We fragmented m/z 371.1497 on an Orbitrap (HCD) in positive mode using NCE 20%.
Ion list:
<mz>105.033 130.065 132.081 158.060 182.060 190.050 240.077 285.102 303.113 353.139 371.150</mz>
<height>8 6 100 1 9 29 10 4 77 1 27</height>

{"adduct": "[M+H]+", "neutral_mass": "370.1430", "formula": "C22H18N4O2", "fragments": "303.113 C19H15N2O2+, 285.102 C19H13N2O+, 132.081 C9H10N+, 130.065 C9H8N+", "smiles": "O=C(c1coc(-c2ccccc2)n1)N1CC(n2cccn2)Cc2ccccc21"}
